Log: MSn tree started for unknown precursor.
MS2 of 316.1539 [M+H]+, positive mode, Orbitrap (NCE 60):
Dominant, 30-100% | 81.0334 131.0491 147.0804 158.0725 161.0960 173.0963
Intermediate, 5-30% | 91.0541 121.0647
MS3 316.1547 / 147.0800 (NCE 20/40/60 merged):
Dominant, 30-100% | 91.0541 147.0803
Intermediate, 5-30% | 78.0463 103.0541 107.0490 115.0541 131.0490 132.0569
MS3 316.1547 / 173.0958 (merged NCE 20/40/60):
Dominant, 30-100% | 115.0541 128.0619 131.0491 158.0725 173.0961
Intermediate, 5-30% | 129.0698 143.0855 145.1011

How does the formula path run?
C18H22NO4+, minus C8H11NO3 gives C10H11O+
C18H22NO4+, minus C6H9NO3 gives C12H13O+
Q: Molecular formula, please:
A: C18H21NO4
Q: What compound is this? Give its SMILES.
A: COc1ccccc1C1(C(=O)NCc2ccco2)CCOCC1
